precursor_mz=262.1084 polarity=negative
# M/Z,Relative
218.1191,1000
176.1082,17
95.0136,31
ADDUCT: [M-H]-
FORMULA: C14H17NO4
NAME: 5-{octahydro-1H-cyclopenta[b]pyridine-1-carbonyl}furan-2-carboxylic acid
SMILES: o1c(C(=O)O)ccc1C(=O)N1CCCC2CCCC21
INSTRUMENT: Bruker timsTOF Pro 2
COLLISION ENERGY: 20 eV
CCS: 166.3
